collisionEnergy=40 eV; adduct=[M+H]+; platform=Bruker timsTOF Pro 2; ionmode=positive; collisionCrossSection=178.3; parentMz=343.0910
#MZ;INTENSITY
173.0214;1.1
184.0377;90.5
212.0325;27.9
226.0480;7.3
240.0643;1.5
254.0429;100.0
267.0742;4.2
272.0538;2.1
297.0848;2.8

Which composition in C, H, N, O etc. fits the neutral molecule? C15H13F3N2O4. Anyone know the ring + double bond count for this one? 9. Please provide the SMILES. COC(=O)CNC(=O)c1nc(-c2cccc(C(F)(F)F)c2)oc1C.
